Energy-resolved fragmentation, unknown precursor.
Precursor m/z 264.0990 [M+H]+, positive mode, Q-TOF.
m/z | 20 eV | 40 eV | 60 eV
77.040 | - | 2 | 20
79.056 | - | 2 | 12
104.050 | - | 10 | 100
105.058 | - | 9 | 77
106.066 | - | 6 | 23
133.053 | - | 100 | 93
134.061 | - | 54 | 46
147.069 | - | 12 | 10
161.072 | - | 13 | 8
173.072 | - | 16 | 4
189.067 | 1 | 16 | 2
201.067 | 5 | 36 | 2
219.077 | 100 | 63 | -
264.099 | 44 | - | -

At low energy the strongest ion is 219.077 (C11H11N2O3+), but at high energy 104.050 (C7H6N+) outgrows it.
fragments	219.077 C11H11N2O3+, 201.067 C11H9N2O2+, 189.067 C10H9N2O2+, 173.072 C10H9N2O+, 161.072 C9H9N2O+, 134.061 C8H8NO+, 133.053 C8H7NO+, 106.066 C7H8N+
formula	C12H13N3O4
smiles	Cc1ccc2oc(C(=O)NC(CO)C(N)=O)cc2n1
